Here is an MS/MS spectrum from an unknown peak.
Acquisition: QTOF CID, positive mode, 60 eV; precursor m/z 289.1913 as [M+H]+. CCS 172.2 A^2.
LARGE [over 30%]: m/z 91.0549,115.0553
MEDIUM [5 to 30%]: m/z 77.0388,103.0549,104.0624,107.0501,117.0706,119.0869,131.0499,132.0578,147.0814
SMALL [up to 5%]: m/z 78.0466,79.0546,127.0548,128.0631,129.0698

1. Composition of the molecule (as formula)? C17H24N2O2
2. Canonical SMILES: COc1cccc2c1CCC2NC(=O)NC1CCCCC1
